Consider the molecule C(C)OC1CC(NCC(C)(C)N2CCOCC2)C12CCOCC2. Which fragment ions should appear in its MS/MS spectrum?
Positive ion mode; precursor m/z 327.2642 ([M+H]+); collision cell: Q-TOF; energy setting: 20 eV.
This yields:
- intense (>30%): 142.1237 [C8H16NO+]	240.1965 [C14H26NO2+]	327.2649 [C18H35N2O3+]
- moderate (5-30%): 141.0919 [C8H13O2+]
- faint (<5%): 123.0814 [C8H11O+]	165.0718	194.1555 [C12H20NO+]
Collision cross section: 178.9
